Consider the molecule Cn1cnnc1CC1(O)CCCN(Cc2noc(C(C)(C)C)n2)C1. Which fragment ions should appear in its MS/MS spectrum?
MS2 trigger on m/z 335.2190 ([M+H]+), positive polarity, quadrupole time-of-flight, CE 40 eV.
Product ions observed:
mz,norm. int.,ion
112.0761,1000,C6H10NO+
191.1296,412,C10H15N4+
234.1604,355,C13H20N3O+
98.0717,314,C4H8N3+
166.0978,202,C8H12N3O+
209.1401,119,C10H17N4O+
178.0980,113,C9H12N3O+
148.0872,99,C8H10N3+
110.0718,83,C5H8N3+
108.0811,82,C7H10N+
94.0656,81,C6H8N+
162.1029,73,C9H12N3+
